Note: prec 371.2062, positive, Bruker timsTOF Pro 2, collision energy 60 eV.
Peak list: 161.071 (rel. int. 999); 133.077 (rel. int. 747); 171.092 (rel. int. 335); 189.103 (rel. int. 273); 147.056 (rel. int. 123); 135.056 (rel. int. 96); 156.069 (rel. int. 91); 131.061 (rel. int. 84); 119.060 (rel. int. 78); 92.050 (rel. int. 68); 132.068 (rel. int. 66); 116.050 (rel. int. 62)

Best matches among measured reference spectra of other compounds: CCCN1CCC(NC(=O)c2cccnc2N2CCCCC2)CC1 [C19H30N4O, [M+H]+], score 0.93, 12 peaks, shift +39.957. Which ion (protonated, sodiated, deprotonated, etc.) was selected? [M+H]+. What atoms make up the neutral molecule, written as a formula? C18H25F3N4O. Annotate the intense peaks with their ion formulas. 189.103 C11H13N2O+, 171.092 C8H12FN2O+, 161.071 C9H9N2O+, 156.069 C10H8N2+, 147.056 C8H7N2O+, 135.056 C7H7N2O+, 119.060 C7H7N2+, 92.050 C6H6N+. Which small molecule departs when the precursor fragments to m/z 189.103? C7H13F3N2. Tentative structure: CC1CN(C(=O)c2cccnc2N2CCCCC2)CCN1CC(F)(F)F.
